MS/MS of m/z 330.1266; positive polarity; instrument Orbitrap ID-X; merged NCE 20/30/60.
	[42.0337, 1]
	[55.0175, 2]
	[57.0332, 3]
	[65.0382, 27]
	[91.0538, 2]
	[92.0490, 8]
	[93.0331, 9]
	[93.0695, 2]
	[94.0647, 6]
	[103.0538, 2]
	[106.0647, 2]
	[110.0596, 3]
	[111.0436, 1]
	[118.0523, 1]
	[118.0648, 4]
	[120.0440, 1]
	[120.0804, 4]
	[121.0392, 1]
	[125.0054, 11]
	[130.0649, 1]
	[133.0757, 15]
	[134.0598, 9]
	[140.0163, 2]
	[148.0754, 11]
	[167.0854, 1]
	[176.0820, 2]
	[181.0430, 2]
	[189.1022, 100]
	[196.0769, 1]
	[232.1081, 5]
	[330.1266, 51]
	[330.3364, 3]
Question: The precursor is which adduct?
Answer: [M+H]+
Question: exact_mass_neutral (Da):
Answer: 329.1198
Question: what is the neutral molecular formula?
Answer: C17H19N3O2S
Question: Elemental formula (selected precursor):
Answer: C17H20N3O2S+
Question: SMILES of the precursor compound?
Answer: CCC(=O)Nc1ccc(C(C)=NNC(=O)c2ccc(C)s2)cc1
